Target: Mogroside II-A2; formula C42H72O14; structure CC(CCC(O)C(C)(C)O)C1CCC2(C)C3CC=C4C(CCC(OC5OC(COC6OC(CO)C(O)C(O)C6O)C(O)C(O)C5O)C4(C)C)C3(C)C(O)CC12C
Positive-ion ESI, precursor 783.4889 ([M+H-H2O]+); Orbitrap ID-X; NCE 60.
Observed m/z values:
large (above 30% of base peak):
81.0696 / 85.0279 / 91.0542 / 95.0852 / 107.0851 / 109.1008 / 119.0851 / 121.1008 / 123.1164 / 133.1006 / 135.1161 / 159.1161
